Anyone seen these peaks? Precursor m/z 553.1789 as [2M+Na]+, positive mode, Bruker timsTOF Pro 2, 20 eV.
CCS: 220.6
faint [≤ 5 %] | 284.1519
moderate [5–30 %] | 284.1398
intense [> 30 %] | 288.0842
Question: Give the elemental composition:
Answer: C13H15NO5
